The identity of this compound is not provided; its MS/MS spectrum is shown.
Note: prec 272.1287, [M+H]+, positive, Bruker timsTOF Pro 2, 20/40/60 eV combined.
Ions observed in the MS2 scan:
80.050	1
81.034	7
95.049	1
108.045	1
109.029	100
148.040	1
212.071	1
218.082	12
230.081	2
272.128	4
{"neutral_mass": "271.1208", "precursor_ion": "C16H18NO3+", "fragments": "218.082 C12H12NO3+; 109.029 C6H5O2+; 81.034 C5H5O+", "formula": "C16H17NO3", "rdbe": "9", "groups": "amide, benzene ring, furan", "smiles": "N(C(=O)c1coc(C)c1)c1ccccc1OCC1CC1"}
